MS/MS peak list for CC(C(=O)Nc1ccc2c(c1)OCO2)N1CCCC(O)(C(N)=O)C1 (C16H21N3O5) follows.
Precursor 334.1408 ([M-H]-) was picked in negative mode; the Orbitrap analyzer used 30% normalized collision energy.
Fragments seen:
30-100% at m/z 136.0399 [C7H6NO2-] / 192.0662 [C10H10NO3-] / 197.0927 [C9H13N2O3-] / 289.1191 [C15H17N2O4-] / 334.1407 [C16H20N3O5-].
5-30% at m/z 41.9981 [CNO-] / 55.0185 [C3H3O-] / 96.0450 [C5H6NO-].
